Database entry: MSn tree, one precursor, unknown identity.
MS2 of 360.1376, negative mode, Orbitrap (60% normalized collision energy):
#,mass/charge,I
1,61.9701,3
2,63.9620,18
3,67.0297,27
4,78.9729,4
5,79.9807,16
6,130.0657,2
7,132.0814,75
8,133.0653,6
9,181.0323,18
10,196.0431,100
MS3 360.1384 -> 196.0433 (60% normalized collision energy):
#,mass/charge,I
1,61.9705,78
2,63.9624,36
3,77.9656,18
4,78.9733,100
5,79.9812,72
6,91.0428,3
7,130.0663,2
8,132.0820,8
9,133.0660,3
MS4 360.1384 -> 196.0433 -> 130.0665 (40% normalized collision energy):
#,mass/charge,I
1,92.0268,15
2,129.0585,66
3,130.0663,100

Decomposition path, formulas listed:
C18H22N3O3S- -(C9H12N2O)-> C9H10NO2S- -(H2O2S)-> C9H8N-
Name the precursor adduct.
[M-H]-
What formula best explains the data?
C18H23N3O3S
Any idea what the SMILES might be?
O=S(=O)(NC1CC(Cn2cccn2)CC1O)c1cccc(C2CC2)c1
